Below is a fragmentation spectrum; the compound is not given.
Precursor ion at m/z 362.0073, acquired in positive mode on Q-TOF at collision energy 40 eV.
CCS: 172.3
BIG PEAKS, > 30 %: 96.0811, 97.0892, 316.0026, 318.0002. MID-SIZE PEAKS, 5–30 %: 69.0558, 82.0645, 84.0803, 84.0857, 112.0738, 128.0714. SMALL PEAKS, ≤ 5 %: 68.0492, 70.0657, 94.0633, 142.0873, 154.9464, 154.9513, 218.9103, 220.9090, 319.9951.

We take [M+H]+, so the intact neutral weighs 362.0073 - 1.0073 = 361.0000 Da.
Elemental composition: C13H16BrNO4S, +4.7 ppm, RDBE 6.
Main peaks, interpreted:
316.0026 C12H15BrNO2S+, loss of formic acid (or H2O + CO) (CH2O2)
128.0714 C6H10NO2+, loss of C7H7BrO2S
97.0892 C6H11N+, loss of C7H6BrO4S
96.0811 C6H10N+, loss of C7H7BrO4S
82.0645 C5H8N+, loss of C8H9BrO4S
All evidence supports C13H16BrNO4S with the connectivity O=C(O)C1CCCN1CCS(=O)(=O)c1cccc(Br)c1.
Stereoisomers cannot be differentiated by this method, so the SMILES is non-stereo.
